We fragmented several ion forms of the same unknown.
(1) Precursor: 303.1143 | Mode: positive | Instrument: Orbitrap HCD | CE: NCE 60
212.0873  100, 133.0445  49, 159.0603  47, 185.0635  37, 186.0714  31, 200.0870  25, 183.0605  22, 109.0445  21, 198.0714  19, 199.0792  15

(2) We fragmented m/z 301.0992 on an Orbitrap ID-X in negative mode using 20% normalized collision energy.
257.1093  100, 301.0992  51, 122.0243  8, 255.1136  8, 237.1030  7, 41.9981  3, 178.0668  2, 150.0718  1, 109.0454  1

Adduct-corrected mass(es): 302.1070 from 303.1143 as [M+H]+; 302.1065 from 301.0992 as [M-H]-.
1. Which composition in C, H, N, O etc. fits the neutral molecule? C16H15FN2O3
2. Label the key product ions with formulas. from the [M-H]- precursor, 257.1093 C15H14FN2O-; 237.1030 C15H13N2O-; 122.0243 C6H4NO2-; 41.9981 CNO-
3. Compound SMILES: O=C(O)c1cc(C(=O)NCCCc2cccc(F)c2)ccn1
